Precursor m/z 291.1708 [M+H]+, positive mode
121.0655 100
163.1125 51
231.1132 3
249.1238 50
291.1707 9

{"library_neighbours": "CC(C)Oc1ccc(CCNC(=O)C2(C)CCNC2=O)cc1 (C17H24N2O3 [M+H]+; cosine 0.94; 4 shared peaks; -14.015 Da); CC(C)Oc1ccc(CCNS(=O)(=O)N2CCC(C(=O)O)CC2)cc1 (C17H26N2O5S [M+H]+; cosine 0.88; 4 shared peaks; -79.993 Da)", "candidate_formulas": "C16H22N2O3 (+1.7 ppm), C13H23FN2O4 (-2.3 ppm), C15H27ClO3 (-4.6 ppm); 14 CHNOPSFCl formulas within 10 ppm", "formula": "C16H22N2O3", "fragments": "249.1238 C13H17N2O3+, 163.1125 C11H15O+, 121.0655 C8H9O+", "neutral_losses": "C3H6 (propene) to 249.1238", "groups": "amide; lactam; benzene ring", "smiles": "CC(C)Oc1ccc(CCNC(=O)C2CCNC2=O)cc1", "instrument": "Bruker timsTOF Pro 2", "collision_energy": "20 eV", "ccs": "172.0"}
